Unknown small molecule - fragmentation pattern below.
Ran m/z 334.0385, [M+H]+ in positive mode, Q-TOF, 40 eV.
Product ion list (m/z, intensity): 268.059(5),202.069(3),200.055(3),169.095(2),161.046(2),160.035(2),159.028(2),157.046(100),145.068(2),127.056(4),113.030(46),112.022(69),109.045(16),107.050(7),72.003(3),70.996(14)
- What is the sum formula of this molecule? C13H13F2NO3S2
- Structural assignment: Cc1nc(CS(=O)(=O)Cc2cccc(OC(F)F)c2)cs1
- Which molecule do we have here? 4-({[3-(difluoromethoxy)phenyl]methanesulfonyl}methyl)-2-methyl-1,3-thiazole
